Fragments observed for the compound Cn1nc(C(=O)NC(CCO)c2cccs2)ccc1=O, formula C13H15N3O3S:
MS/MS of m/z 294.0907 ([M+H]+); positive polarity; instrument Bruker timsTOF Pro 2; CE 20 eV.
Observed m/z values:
strong (>30%): 154.061 294.091
medium (5-30%): 111.027 141.037
weak (<5%): 97.011 123.027 137.035 192.076
